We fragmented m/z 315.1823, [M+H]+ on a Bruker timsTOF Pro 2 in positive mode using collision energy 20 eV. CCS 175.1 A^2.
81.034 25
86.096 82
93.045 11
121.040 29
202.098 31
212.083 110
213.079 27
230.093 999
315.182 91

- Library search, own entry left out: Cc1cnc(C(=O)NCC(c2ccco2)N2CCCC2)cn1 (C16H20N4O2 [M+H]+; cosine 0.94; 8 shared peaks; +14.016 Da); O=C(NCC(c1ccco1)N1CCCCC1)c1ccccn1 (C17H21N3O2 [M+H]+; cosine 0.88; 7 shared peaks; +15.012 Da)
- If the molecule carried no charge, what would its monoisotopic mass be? 314.1743
- What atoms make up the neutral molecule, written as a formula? C17H22N4O2
- Total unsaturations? 9
- Give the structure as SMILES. Cc1cnc(C(=O)NCC(c2ccco2)N2CCCCC2)cn1
